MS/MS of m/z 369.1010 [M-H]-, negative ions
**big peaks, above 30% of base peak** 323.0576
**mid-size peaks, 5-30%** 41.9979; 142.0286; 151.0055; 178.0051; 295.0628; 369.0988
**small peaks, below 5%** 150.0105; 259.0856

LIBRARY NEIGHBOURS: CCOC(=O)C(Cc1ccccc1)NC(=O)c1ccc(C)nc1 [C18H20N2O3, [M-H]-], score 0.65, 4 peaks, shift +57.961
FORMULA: C20H19ClN2O3
FRAGMENTS: 41.9979 CNO-
GROUPS: ester; benzene ring; pyridine; aryl chloride
NAME: ETHYL 7-CHLORO-4-{[(4-METHYLPHENYL)METHYL]AMINO}-2-OXO-1,2-DIHYDROQUINOLINE-3-CARBOXYLATE
SMILES: CCOC(=O)c1c(NCc2ccc(C)cc2)c2ccc(Cl)cc2[nH]c1=O
INSTRUMENT: Orbitrap ID-X
COLLISION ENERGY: stepped or merged NCE 15/20/60
